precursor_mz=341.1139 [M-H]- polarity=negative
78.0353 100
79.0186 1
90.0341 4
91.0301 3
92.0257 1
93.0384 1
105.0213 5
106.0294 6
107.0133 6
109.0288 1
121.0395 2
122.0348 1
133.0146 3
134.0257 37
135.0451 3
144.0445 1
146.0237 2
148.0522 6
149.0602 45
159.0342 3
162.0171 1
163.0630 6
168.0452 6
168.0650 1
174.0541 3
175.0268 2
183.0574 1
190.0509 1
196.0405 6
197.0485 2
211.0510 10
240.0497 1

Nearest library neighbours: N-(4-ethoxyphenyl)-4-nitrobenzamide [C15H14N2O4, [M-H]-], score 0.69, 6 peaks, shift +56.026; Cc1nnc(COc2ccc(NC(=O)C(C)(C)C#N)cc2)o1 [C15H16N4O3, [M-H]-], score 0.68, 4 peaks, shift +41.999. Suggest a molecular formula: C18H18N2O5. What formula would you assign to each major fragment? 149.0602 C9H9O2-; 134.0257 C7H4NO2-; 78.0353 C5H4N-. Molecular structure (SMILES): c1ccc(C(=O)O)nc1C(=O)NC(CC)c1ccc2c(c1)OCCO2. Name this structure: 6-{[1-(2,3-dihydro-1,4-benzodioxin-6-yl)propyl]carbamoyl}pyridine-2-carboxylic acid. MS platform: Bruker timsTOF Pro 2. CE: 60 eV. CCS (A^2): 195.4.
